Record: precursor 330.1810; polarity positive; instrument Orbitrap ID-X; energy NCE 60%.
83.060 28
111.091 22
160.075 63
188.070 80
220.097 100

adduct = [M+H]+
candidate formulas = C18H23N3O3 (-0.7 ppm), C15H27ClF3NO (+1.2 ppm), C13H23F4N3O2 (+3.3 ppm), C15H24FN3O4 (-4.1 ppm); 17 CHNOPSFCl formulas within 5 ppm
formula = C18H23N3O3
smiles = CCn1cc(C2C(C(=O)OC)=C(C)NC3=C2C(=O)CCC3)c(C)n1
